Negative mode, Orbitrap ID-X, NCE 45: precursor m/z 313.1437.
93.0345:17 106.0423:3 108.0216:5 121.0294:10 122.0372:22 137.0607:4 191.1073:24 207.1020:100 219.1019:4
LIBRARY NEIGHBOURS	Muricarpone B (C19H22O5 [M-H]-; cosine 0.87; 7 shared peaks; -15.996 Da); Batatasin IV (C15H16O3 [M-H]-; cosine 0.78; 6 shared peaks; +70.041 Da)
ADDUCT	[M-H]-
FORMULA	C19H22O4
PRECURSOR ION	C19H21O4-
CLASS	Linear diarylheptanoids
SMILES	c1(O)ccc(CCC(=O)CCCCc2ccc(O)cc2)cc1O
